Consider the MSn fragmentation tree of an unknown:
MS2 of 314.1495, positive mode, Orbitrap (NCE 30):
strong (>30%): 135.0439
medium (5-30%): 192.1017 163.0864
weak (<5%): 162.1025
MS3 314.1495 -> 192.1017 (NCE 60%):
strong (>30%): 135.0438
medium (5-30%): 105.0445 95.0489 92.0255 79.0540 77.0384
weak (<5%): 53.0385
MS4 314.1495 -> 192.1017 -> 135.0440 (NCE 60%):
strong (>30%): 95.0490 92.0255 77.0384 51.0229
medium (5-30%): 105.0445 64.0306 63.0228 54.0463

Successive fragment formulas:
C17H20N3O3+ -(C6H6N2O)-> C11H14NO2+ -(C3H7N)-> C8H7O2+
1. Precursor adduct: [M+H]+
2. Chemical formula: C17H19N3O3
3. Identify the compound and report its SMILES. N(CCCNC(=O)c1ccccc1OC)C(=O)c1ccccn1
